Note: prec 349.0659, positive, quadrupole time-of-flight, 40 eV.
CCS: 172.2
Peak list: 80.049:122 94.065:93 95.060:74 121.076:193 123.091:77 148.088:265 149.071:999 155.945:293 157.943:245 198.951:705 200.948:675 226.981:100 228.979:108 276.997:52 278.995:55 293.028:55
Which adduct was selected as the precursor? [M+H]+
Monoisotopic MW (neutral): 348.0586
Ion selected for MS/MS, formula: C15H18BrN4O+
What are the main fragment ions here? 198.951 C6H4BrN2O+, 155.945 C5H3BrN+, 149.071 C8H9N2O+, 148.088 C8H10N3+, 121.076 C7H9N2+
Give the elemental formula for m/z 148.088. C8H10N3+
Which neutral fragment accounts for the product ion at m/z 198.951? C9H14N2
Molecular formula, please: C15H17BrN4O
What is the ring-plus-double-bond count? 9
What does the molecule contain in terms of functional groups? amide, pyridine, pyrazole, aryl bromide
Propose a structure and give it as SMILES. CCN(C(=O)c1cc(C2CC2)nn1C)c1ccc(Br)cn1
